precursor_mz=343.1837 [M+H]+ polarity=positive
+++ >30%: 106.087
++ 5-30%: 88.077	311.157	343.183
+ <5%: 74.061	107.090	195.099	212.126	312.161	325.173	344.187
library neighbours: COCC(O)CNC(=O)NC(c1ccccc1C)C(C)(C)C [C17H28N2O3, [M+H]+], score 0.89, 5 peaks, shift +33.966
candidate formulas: C17H24F2N2O3 (+2.7 ppm), C21H27O2P (+4.5 ppm), C11H27ClN6O4 (-5.3 ppm); 45 CHNOPSFCl formulas within 10 ppm
formula: C17H24F2N2O3
precursor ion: C17H25F2N2O3+
fragments: 325.173 C17H23F2N2O2+; 311.157 C16H21F2N2O2+; 212.126 C12H16F2N+; 106.087 C4H12NO2+; 88.077 C4H10NO+
groups: alcohol, methoxy, urea, benzene ring, aryl fluoride
smiles: COCC(O)CNC(=O)NCC1(c2ccc(F)cc2F)CCCC1
instrument: Bruker timsTOF Pro 2
collision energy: 20 eV
ccs: 176.1
